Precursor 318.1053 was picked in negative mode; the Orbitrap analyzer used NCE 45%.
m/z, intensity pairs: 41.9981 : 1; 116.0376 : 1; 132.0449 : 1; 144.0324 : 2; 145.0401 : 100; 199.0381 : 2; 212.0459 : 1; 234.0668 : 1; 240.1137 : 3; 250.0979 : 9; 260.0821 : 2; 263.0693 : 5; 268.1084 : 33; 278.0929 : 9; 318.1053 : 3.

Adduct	[M-H]-
Formula	C16H15F2N3O2
Fragments	278.0929 C16H12N3O2-; 268.1084 C15H14N3O2-; 263.0693 C15H9N3O2-; 250.0979 C15H12N3O-; 145.0401 C8H5N2O-
Rdbe	10
Smiles	C(=O)(c1cc2ccncc2c(=O)[nH]1)N1CCC2(CC1)CC2(F)F
Name	3-{1,1-difluoro-6-azaspiro[2.5]octane-6-carbonyl}-2,7-naphthyridin-1-ol
